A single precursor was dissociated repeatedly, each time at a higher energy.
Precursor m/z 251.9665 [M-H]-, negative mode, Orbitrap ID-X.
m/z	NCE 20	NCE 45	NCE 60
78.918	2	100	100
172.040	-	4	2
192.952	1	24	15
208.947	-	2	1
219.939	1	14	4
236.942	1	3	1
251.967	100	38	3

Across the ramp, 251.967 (C10H7BrNO2-) is the base peak at the low end and 78.918 (Br-) at the high end.
1. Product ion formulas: 219.939 C9H3BrNO-; 192.952 C8H4BrN-; 78.918 Br-
2. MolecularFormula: C10H8BrNO2
3. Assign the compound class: Indoles and derivatives
4. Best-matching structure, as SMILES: COC(=O)c1c[nH]c2ccc(Br)cc12
